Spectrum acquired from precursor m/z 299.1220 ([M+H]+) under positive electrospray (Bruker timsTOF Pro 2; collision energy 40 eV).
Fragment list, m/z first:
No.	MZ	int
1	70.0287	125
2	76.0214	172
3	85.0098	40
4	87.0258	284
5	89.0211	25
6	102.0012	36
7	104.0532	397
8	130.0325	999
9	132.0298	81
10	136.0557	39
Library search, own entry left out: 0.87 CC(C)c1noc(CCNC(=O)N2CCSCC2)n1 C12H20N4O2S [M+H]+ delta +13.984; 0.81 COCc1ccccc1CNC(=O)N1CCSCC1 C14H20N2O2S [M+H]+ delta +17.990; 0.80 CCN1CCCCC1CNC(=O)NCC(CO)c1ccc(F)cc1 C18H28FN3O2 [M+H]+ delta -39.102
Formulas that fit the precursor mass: C14H19FN2O2S (-1.4 ppm), C11H20F2N2O3S (-5.2 ppm), C12H18F4N2S (+6.8 ppm), C18H19O2P (+8.2 ppm), C10H19FN2O7 (-9.7 ppm); 38 CHNOPSFCl formulas within 10 ppm
Formula: C14H19FN2O2S
Formula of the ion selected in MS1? C14H20FN2O2S+
Output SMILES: COC(CNC(=O)N1CCSCC1)c1ccc(F)cc1
